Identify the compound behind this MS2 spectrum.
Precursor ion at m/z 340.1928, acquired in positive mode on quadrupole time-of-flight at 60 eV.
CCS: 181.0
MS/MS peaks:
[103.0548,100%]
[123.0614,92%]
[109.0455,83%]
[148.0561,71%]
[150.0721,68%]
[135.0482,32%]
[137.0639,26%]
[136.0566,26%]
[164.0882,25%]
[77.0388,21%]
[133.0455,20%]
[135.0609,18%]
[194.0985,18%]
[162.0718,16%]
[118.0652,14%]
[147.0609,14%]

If [M+H]+ is correct, the neutral compound is 340.1928 - 1.0073 = 339.1855 Da.
Elemental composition C18H26FNO4 (+2.8 ppm, RDBE 6), picked from 30 formulas within 10 ppm.
Diagnostic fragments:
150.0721 C9H9FN+, loss of C9H18O4
148.0561 C9H7FN+, loss of C9H20O4
123.0614 C8H8F+, loss of C10H19NO4
109.0455 C7H6F+, loss of C11H21NO4; fluorobenzyl
103.0548 C8H7+, loss of C10H20FNO4
Product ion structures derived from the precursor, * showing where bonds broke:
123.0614 *CC(*)c1ccc(F)cc1
109.0455 *C(*)c1ccc(F)cc1
Structure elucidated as OC(COC1CCOCC1)CN1CCOC(c2ccc(F)cc2)C1; its formula is C18H26FNO4.
